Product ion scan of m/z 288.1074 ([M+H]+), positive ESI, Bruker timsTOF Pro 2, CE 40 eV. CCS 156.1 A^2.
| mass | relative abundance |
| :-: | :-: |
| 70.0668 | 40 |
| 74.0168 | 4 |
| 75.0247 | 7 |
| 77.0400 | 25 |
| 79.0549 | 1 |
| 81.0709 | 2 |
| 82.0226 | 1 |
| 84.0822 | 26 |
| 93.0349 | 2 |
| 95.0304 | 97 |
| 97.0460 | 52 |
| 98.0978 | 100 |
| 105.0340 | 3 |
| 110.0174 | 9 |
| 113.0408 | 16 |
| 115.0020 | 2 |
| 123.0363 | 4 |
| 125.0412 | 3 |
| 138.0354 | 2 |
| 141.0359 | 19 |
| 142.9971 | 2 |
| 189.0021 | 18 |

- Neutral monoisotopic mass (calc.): 287.0991
- Which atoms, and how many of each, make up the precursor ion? C13H19FNO3S+
- Assign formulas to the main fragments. 98.0978 C6H12N+, 97.0460 C6H6F+, 95.0304 C6H4F+, 84.0822 C5H10N+, 70.0668 C4H8N+
- m/z 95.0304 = C6H4F+
- Which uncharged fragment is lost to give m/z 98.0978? C7H7FO3S
- Proposed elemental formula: C13H18FNO3S
- Hydrogen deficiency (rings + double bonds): 5
- Anyone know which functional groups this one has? methoxy; sulfonamide; benzene ring; aryl fluoride
- Name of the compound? 1-(5-fluoro-2-methoxybenzenesulfonyl)azepane
- Report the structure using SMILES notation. COc1ccc(F)cc1S(=O)(=O)N1CCCCCC1
